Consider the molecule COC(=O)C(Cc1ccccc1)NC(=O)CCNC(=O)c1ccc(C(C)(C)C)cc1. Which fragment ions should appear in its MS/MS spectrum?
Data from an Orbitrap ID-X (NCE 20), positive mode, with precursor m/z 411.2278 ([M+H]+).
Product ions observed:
mass_to_charge = [232.1334,161.0962,180.1021,411.2286]
i = [100,14,6,3]
ann = ["C14H18NO2+","C11H13O+","C10H14NO2+","C24H31N2O4+"]
